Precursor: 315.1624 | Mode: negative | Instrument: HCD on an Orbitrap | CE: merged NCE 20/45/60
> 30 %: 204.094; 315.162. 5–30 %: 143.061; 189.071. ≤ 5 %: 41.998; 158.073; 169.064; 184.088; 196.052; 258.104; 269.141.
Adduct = [M-H]-
Formula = C17H21FN4O
Groups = amide; tertiary amine; benzene ring; pyrrolidine; pyrazole; aryl fluoride
Smiles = C(=O)(Nc1ccc(-n2nc(C)cc2C)c(F)c1)C1CCN(C)C1
